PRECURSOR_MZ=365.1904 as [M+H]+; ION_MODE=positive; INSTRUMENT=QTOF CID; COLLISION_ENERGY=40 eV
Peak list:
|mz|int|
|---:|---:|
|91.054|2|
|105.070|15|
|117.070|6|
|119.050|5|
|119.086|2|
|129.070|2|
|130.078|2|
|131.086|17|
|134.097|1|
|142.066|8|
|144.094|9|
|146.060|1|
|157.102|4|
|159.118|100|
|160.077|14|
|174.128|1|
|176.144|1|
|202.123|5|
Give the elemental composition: C19H28N2O3S. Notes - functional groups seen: urea; benzene ring; pyrrolidine. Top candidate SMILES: Cc1ccc(C2CC(C)N(C(=O)NCC3CCCCS3(=O)=O)C2)cc1.
